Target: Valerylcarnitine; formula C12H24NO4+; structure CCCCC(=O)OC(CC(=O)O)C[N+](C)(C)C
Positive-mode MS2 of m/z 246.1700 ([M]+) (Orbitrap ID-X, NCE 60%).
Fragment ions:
S over 30% at m/z 85.0282.
M 5 to 30% at m/z 57.0334, 57.0698, 60.0807.
